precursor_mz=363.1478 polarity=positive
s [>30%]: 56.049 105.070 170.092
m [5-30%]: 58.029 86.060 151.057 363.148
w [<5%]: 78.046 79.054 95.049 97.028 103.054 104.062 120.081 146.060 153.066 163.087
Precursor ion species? [M+H]+. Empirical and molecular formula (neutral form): C17H22N4O3S. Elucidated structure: c1cc(CNC(=O)NC2CCOC2c2nc(C)no2)cc(CSC)c1. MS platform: Orbitrap ID-X, MSn scans merged into one pseudo-MS2. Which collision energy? stepped or merged NCE 15/20/40/60.
